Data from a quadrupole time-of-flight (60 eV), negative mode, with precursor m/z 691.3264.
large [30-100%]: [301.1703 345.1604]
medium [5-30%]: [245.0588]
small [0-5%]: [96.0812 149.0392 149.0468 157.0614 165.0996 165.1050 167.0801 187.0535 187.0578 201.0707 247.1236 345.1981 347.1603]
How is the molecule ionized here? [2M-H]-. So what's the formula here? C14H26N4O4S. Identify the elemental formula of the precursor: C28H51N8O8S2-. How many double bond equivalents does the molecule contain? 4. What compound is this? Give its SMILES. CN1CCN(S(=O)(=O)N2CCN(C(C(=O)O)C3CC3)CC2)CC1. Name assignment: 2-cyclopropyl-2-{4-[(4-methylpiperazin-1-yl)sulfonyl]piperazin-1-yl}acetic acid.
